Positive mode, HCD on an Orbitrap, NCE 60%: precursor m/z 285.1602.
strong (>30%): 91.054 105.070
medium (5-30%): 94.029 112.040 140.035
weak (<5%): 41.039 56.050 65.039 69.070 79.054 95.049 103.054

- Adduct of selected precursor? [M+H]+
- Which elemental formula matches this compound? C17H20N2O2
- Write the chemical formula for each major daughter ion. 94.029 C5H4NO+, 91.054 C7H7+, 79.054 C6H7+
- Diagnostic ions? 91.054 = benzyl/tropylium
- Annotated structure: CC(C)(C)C(NC(=O)c1cccc(=O)[nH]1)c1ccccc1
